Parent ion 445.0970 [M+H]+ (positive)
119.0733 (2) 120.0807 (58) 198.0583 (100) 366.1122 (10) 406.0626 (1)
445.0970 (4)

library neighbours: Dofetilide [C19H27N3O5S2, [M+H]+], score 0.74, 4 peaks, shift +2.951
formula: C22H21ClN2O4S
fragments: 366.1122 C21H19ClN2O2+; 198.0583 C9H12NO2S+; 120.0807 C8H10N+
smiles: CC(C(=O)Nc1cc(Cl)ccc1Oc1ccccc1)N(c1ccccc1)S(C)(=O)=O
instrument: Orbitrap ID-X
collision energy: NCE 15
